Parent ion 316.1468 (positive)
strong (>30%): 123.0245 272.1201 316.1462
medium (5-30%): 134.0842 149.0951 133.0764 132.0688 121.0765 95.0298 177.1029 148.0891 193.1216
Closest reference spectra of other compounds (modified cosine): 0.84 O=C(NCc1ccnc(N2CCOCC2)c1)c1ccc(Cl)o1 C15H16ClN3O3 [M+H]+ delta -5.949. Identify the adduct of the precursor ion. [M+H]+. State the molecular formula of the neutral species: C17H18FN3O2. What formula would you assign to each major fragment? 272.1201 C15H15FN3O+; 134.0842 C8H10N2+; 123.0245 C7H4FO+. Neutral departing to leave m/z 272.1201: C2H4O. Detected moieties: amide, benzene ring, pyridine, morpholine, aryl fluoride. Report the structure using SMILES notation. O=C(NCc1ccnc(N2CCOCC2)c1)c1cccc(F)c1. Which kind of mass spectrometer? Bruker timsTOF Pro 2. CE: 40 eV.
